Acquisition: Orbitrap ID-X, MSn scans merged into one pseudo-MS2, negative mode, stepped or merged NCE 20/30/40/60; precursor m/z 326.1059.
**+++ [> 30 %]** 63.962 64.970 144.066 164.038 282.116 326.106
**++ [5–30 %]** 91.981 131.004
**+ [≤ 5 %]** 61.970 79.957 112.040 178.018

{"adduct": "[M-H]-", "formula": "C15H21NO5S", "fragments": "282.116 C14H20NO3S-, 164.038 C5H10NO3S-, 144.066 C6H10NO3-, 64.970 HO2S-, 63.962 O2S-", "smiles": "COC1(C(=O)O)CCN(S(=O)(=O)Cc2c(C)cccc2C)C1"}
